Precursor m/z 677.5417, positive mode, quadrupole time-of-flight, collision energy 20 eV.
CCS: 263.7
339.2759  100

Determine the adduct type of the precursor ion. [2M+H]+. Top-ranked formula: C18H34N4O2. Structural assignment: CN(C)C(=O)N1CCC(C(=O)NC2CC(C)(C)NC(C)(C)C2)CC1.
